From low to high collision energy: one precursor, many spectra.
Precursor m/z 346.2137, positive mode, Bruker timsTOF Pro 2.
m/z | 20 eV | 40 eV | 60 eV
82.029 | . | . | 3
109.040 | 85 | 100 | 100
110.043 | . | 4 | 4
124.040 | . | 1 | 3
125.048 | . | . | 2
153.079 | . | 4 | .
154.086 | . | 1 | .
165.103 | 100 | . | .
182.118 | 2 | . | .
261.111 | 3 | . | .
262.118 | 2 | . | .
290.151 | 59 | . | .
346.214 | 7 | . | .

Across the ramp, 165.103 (C9H13N2O+) is the base peak at the low end and 109.040 (C5H5N2O+) at the high end.
- What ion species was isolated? [M+H]+
- Composition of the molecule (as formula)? C19H27N3O3
- Structure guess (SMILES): CCOc1ccc(OCC)c(NC(=O)c2cnn(C(C)(C)C)c2C)c1
